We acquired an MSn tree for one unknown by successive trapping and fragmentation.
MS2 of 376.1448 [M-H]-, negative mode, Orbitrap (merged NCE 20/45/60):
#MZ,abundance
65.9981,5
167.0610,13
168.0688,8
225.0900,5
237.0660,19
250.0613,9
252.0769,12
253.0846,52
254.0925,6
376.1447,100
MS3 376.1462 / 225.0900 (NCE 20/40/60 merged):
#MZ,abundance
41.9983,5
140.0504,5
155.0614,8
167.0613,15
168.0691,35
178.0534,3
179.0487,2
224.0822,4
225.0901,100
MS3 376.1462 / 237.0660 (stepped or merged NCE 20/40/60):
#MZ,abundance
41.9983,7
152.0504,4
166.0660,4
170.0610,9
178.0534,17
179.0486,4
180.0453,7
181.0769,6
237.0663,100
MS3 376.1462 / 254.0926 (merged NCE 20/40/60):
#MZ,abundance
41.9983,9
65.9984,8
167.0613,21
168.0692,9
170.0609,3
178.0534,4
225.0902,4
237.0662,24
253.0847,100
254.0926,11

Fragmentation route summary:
C22H19FN3O2-, minus C9H8FO gives C13H11N3O-
C22H19FN3O2-, minus C8H10FN gives C14H9N2O2-
C22H19FN3O2-, minus C8H7F gives C14H12N3O2-
1. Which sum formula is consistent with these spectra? C22H20FN3O2
2. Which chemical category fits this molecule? Amino acids, peptides, and analogues
3. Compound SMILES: CN1C(=O)C(NCCc2ccc(F)cc2)=C(c2c(C)[nH]c3ccccc23)C1=O
4. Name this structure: IM-12
